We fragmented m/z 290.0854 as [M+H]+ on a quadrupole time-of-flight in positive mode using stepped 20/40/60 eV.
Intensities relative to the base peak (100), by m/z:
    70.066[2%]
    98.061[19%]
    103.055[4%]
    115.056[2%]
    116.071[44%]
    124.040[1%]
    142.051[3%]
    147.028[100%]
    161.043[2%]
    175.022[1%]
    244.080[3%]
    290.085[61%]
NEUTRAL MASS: 289.0773
PRECURSOR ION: C15H16NO3S+
FRAGMENTS: 244.080 C14H14NOS+, 147.028 C9H7S+, 142.051 C6H8NO3+, 116.071 C5H10NO2+, 98.061 C5H8NO+
NEUTRAL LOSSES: CH2O2 (formic acid (or H2O + CO)) to 244.080
DIAGNOSTIC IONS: 70.066 = pyrrolinium (proline/pyrrolidine immonium)
FORMULA: C15H15NO3S
RDBE: 9
GROUPS: carboxylic acid; amide; benzene ring; pyrrolidine; thiophene
SMILES: c12ccccc1scc2CC(=O)N1CCC(C(=O)O)C1
